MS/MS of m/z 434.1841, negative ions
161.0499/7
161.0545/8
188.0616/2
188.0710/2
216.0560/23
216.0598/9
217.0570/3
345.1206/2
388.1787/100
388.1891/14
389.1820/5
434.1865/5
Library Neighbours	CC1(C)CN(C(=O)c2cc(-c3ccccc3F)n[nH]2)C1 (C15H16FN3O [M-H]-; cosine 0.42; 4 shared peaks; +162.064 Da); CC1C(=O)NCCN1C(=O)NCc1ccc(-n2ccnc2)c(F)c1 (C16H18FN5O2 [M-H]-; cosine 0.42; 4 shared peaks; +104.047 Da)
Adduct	[M+HCOO]-
Candidate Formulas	C19H24FN5O3 (-1.1 ppm), C22H23N5O2 (+1.9 ppm), C18H31NO6S (-3.4 ppm), C19H27ClF3N3 (+3.4 ppm), C20H22F3N5 (+8.1 ppm); 76 CHNOPSFCl formulas within 10 ppm
Formula	C19H24FN5O3
Fragments	388.1787 C19H23FN5O3-, 216.0598 C11H7FN3O-
Neutral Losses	CH2O2 (formic acid from the adduct) to 388.1787
Rdbe	10
Smiles	CN(C)C(=O)C1CCC(CNC(=O)NCc2ccc(-n3ccnc3)c(F)c2)O1
Instrument	Bruker timsTOF Pro 2
Collision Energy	20/40/60 eV combined
Ccs	204.1
